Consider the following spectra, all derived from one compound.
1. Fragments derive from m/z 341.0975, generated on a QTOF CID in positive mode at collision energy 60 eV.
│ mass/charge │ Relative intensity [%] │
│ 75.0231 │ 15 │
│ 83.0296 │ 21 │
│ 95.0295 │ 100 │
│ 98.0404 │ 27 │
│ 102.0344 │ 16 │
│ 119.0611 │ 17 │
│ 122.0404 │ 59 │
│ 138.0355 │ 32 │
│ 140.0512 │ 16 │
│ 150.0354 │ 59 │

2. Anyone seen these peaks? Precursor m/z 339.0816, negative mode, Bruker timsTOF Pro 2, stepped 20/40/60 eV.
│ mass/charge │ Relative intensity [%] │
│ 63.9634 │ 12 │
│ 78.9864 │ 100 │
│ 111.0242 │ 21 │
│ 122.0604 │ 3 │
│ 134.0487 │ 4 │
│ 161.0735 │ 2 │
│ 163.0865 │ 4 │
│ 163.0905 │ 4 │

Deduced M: 340.0902 from 341.0975 as [M+H]+; 340.0889 from 339.0816 as [M-H]-.
FORMULA: C15H17FN2O4S
FRAGMENTS: from the [M+H]+ precursor, 95.0295 C6H4F+, 83.0296 C5H4F+, 75.0231 C6H3+
NAME: 3-[(3-fluorophenoxy)methyl]-5-{[1-(methanesulfonylmethyl)cyclopropyl]methyl}-1,2,4-oxadiazole
SMILES: c1(OCc2noc(CC3(CS(C)(=O)=O)CC3)n2)cccc(F)c1
